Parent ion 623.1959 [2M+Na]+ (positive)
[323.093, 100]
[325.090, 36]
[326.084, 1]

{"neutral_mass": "300.1029", "formula": "C17H17ClN2O", "instrument": "Bruker timsTOF Pro 2", "collision_energy": "stepped 20/40/60 eV", "ccs": "239.5"}
